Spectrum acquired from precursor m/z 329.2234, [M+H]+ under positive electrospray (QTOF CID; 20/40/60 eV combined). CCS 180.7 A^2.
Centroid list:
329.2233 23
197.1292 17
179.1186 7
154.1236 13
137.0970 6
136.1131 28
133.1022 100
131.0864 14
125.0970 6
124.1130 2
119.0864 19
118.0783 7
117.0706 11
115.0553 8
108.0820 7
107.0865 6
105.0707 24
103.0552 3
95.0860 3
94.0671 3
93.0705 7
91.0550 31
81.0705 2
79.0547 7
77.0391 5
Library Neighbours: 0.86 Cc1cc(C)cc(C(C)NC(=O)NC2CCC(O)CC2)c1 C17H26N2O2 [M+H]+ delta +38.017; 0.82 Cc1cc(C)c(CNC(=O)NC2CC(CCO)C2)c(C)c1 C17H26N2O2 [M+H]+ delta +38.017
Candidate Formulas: C15H31F3N2S (+0.4 ppm), C20H28N2O2 (+3.2 ppm), C14H30F2N2O4 (-3.8 ppm), C17H29F5 (-8.6 ppm); 19 CHNOPSFCl formulas within 10 ppm
Formula: C20H28N2O2
Precursor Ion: C20H29N2O2+
Fragments: 136.1131 C9H14N+; 133.1022 C10H13+; 119.0864 C9H11+; 105.0707 C8H9+; 91.0550 C7H7+
Groups: urea, benzene ring
Smiles: Cc1cccc(C(C)NC(=O)NCC23CC2COC32CCC2)c1C
